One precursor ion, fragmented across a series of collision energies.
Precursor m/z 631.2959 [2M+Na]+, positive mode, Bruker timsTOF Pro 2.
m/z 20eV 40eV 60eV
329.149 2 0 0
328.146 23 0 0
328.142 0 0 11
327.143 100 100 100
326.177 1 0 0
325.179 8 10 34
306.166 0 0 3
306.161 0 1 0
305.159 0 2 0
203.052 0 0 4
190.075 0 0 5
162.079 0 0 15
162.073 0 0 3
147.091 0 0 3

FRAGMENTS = 327.143 C15H20N4NaO3+
FORMULA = C15H20N4O3
SMILES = Cn1c(NC2C3CCOC3C2(C)C)c(C#N)c(=O)n(C)c1=O
